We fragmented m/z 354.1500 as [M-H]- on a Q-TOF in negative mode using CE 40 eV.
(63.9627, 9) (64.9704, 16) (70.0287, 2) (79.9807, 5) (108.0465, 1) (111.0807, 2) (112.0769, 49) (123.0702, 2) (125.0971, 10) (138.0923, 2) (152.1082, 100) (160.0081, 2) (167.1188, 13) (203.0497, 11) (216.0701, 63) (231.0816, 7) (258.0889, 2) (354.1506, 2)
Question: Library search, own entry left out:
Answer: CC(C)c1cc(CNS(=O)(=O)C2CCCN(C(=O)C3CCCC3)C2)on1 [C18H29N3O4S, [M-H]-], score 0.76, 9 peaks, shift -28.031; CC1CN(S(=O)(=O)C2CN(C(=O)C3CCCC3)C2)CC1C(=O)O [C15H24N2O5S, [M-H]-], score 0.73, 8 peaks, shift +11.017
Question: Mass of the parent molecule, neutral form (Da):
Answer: 355.1566
Question: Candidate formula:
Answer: C16H25N3O4S
Question: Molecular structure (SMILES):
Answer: C1CCCC1C(=O)N1CC(S(=O)(=O)NCc2cc(C(C)C)no2)C1
